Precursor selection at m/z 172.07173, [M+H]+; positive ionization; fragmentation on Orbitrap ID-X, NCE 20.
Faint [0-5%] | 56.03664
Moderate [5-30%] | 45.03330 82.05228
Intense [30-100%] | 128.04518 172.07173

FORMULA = C6H9N3O3
NAME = metronidazole
SMILES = Cc1ncc([N+](=O)[O-])n1CCO
